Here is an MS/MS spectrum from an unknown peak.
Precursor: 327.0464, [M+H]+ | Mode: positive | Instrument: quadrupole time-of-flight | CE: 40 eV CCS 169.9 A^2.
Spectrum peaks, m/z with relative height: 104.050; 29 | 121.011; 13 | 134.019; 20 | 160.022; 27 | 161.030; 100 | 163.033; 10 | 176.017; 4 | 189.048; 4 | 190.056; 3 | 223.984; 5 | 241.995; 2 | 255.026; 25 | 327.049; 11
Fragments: 255.026 C10H11N2O2S2+, 223.984 C9H6NO2S2+, 161.030 C9H7NS+, 160.022 C9H6NS+
Formula: C13H14N2O4S2
Rdbe: 8
Smiles: CC(C(=O)O)N(C)S(=O)(=O)c1csc(-c2ccccc2)n1
